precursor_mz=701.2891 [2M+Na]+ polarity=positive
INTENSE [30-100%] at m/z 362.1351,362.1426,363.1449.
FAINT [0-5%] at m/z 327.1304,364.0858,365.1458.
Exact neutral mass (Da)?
339.1495
Which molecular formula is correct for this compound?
C18H18FN5O
Write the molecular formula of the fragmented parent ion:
C36H36F2N10NaO2+
Instrument:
Bruker timsTOF Pro 2
Collision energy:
40 eV
Collision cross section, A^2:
257.8
